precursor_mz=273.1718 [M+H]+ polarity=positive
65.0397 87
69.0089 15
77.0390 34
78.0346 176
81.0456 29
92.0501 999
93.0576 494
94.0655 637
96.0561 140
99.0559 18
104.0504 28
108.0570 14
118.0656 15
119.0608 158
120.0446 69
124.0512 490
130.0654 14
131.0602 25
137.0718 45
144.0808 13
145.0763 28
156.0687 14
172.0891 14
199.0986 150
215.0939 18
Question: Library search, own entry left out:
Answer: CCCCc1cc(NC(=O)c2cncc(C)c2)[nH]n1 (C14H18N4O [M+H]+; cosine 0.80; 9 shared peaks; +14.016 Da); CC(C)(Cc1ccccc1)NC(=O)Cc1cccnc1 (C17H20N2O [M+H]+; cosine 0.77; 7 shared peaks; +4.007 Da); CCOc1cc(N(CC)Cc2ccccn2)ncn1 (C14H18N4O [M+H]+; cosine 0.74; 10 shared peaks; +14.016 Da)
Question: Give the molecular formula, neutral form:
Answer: C15H20N4O
Question: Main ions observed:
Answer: 199.0986 C11H11N4+, 124.0512 C5H6N3O+, 119.0608 C7H7N2+, 96.0561 C4H6N3+, 94.0655 C6H8N+, 93.0576 C6H7N+, 92.0501 C6H6N+, 78.0346 C5H4N+
Question: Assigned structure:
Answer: CCC(C)n1nc(NC(=O)c2cncc(C)c2)cc1C
Question: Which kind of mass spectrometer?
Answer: Bruker timsTOF Pro 2
Question: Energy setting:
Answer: 60 eV
Question: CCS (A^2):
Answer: 169.0
